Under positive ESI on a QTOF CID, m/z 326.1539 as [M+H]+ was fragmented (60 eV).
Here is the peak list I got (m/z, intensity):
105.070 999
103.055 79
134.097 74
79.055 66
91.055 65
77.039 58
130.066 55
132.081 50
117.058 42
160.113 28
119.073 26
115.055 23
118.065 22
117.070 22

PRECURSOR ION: C15H24N3O3S+
FRAGMENTS: 134.097 C9H12N+, 132.081 C9H10N+, 130.066 C9H8N+, 105.070 C8H9+, 103.055 C8H7+, 91.055 C7H7+, 79.055 C6H7+, 77.039 C6H5+
DIAGNOSTIC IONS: 91.055 = benzyl/tropylium, 77.039 = phenyl
FORMULA: C15H23N3O3S
RDBE: 6
GROUPS: lactam; sulfonamide; benzene ring
SMILES: CC(C)NS(=O)(=O)N1CCCNC(=O)C1Cc1ccccc1
NAME: 2-benzyl-3-oxo-N-(propan-2-yl)-1,4-diazepane-1-sulfonamide
